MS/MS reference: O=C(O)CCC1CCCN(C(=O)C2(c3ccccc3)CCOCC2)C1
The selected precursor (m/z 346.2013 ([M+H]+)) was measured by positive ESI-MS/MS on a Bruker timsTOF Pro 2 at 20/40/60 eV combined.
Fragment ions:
(91.0548, 0.396) [C7H7+]  (96.0815, 0.067) [C6H10N+]  (103.0548, 0.150) [C8H7+]  (105.0707, 0.181) [C8H9+]  (117.0708, 0.176) [C9H9+]  (128.0631, 0.116) [C10H8+]  (131.0864, 0.345) [C10H11+]  (140.1080, 0.184) [C8H14NO+]  (143.0866, 0.215) [C11H11+]  (158.1185, 0.125) [C8H16NO2+]  (161.0973, 1.000) [C11H13O+]  (346.2020, 0.621) [C20H28NO4+]
